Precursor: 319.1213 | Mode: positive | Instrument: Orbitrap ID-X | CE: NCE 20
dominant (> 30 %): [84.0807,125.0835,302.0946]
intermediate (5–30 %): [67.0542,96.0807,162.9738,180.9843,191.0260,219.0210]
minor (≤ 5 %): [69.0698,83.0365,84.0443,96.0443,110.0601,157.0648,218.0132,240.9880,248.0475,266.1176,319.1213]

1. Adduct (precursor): [M+H]+
2. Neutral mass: 318.1135
3. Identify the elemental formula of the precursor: C17H20ClN2O2+
4. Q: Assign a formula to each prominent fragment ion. 302.0946 C17H17ClNO2+; 219.0210 C12H8ClO2+; 191.0260 C11H8ClO+; 125.0835 C7H11NO+; 96.0807 C6H10N+; 84.0807 C5H10N+; 69.0698 C5H9+; 67.0542 C5H7+
5. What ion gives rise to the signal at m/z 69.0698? C5H9+
6. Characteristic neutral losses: H3N (ammonia) to 302.0946
7. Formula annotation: C17H19ClN2O2
8. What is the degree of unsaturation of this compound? 9
9. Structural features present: amide; primary amine; benzene ring; aryl chloride
10. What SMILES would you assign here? NC(CNC(=O)COc1ccc(Cl)c2ccccc12)C1CC1
